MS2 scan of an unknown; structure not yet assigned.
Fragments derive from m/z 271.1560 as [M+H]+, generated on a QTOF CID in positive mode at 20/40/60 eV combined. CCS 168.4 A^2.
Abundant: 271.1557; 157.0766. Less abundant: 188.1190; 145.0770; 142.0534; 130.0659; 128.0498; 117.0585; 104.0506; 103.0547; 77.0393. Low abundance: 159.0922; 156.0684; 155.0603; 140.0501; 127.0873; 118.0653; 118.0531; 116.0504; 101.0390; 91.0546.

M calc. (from [M+H]+): 271.1560 - 1.0073 = 270.1487 Da
Mass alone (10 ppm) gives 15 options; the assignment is C15H18N4O, error +2.5 ppm, RDBE 9.
Candidate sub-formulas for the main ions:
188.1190 C11H14N3+, loss of C4H5NO
157.0766 C10H9N2+, loss of C5H10N2O
145.0770 C9H9N2+, loss of C6H10N2O
128.0498 C9H6N+, loss of C6H13N3O
77.0393 C6H5+, loss of C9H14N4O; phenyl
Assign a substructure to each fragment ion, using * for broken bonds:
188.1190 *N(C)Cc1cnn(-c2ccccc2)c1
157.0766 *Cc1cnn(-c2ccccc2)c1
145.0770 *c1cnn(-c2ccccc2)c1
77.0393 *c1ccccc1
Pretty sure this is CN(Cc1cnn(-c2ccccc2)c1)C(=O)NC1CC1 - formula checks out as C15H18N4O.
